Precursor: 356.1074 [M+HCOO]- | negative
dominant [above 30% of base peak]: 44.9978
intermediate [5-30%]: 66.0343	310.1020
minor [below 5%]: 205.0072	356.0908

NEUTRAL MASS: 311.1092
FORMULA: C17H17N3OS
FRAGMENTS: 310.1020 C17H16N3OS-; 66.0343 C4H4N-
NEUTRAL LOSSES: CH2O2 (formic acid from the adduct) to 310.1020
GROUPS: amide; pyridine; thiophene
SMILES: O=C(CC(c1ccsc1)n1cccc1)NCc1ccccn1
NAME: EiM08-39258
INSTRUMENT: Orbitrap ID-X
COLLISION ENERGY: NCE 15/20/60 merged
